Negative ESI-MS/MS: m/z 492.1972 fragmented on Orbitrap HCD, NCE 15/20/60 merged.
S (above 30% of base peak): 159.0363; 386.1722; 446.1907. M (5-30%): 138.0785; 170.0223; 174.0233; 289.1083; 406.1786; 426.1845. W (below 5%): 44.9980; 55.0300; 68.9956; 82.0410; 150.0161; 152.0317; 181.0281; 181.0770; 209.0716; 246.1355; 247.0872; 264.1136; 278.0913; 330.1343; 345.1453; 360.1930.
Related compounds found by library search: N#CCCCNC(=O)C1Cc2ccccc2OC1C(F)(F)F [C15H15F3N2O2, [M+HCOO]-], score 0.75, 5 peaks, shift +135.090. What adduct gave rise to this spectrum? [M+HCOO]-. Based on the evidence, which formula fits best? C21H24F3N7O. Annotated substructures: amide, nitrile, benzene ring, trifluoromethyl. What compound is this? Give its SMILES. CNc1nc(C)nc(NC2CCCC(C(=O)NCc3ccc(C#N)cc3C(F)(F)F)C2)n1.
